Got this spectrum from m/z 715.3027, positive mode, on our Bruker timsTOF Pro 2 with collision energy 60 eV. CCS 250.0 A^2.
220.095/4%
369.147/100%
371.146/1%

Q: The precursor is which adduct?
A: [2M+Na]+
Q: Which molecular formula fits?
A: C15H26N2O5S
Q: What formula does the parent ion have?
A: C30H52N4NaO10S2+
Q: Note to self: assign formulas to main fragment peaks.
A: 220.095 C10H15NNaO3+
Q: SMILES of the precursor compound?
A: C1CCCN(S(=O)(=O)C2CCN(C(=O)C3COCCO3)CC2)C1
